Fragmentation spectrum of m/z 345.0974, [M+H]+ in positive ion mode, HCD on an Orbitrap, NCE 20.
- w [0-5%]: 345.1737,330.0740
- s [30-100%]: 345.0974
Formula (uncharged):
C18H16O7
Which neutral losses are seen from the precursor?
CH3 (a methyl radical) to 330.0740
Structure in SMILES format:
COc1cc(O)c2c(=O)c(OC)c(-c3ccc(O)c(OC)c3)oc2c1
What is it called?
Pachypodol
